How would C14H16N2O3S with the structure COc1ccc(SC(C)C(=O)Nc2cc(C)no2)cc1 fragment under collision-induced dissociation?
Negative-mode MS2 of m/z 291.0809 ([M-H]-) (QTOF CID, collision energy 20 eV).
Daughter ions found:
# Product m/z|rel. int.|annotation
291.0813|1.00|C14H15N2O3S-
139.0225|0.71|C7H7OS-
123.9998|0.35|C6H4OS-
97.0415|0.12|C4H5N2O-
151.0512|0.10|C7H7N2O2-
210.0600|0.10|C10H12NO2S-
110.0251|0.06|C5H4NO2-
CCS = 169.7
